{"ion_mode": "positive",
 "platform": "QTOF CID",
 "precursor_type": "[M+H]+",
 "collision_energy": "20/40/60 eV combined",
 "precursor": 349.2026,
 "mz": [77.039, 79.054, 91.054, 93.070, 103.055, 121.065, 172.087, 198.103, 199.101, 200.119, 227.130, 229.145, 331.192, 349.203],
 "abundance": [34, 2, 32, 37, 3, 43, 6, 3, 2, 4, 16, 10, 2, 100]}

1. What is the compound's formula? C21H24N4O
2. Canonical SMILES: OCc1ccc(CN2CCCC(c3n[nH]c(-c4ccccc4)n3)C2)cc1
